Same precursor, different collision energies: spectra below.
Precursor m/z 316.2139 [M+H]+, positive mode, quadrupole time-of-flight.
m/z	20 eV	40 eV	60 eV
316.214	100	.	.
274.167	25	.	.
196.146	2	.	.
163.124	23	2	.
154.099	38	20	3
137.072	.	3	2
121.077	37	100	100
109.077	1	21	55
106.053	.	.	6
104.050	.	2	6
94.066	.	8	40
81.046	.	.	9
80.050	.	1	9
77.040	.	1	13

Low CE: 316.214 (C17H26N5O+) most intense. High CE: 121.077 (C7H9N2+) most intense.
Q: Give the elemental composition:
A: C17H25N5O
Q: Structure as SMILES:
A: Cc1n[nH]c(C)c1CC(=O)NC1CCCc2cnn(C(C)C)c21
